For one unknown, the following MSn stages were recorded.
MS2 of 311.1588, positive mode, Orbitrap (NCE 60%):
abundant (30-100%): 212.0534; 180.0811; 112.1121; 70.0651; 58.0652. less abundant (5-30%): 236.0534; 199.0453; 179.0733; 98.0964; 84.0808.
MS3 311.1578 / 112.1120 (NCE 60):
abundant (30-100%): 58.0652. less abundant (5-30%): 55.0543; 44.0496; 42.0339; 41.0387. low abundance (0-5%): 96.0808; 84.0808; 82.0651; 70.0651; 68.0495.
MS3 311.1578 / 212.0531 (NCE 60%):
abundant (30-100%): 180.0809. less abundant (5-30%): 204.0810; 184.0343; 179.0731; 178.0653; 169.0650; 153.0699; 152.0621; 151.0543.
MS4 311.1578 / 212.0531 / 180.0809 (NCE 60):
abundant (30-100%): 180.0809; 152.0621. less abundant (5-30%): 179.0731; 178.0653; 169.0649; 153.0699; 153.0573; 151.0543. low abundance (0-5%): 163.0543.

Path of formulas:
C19H23N2S+, minus C12H9NS gives C7H14N+
C19H23N2S+, minus C6H13N gives C13H10NS+, minus S gives C13H10N+
- The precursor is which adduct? [M+H]+
- Neutral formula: C19H22N2S
- Translate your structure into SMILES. CN1CCCC(CN2c3ccccc3Sc3ccccc32)C1
- Identified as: Pecazine
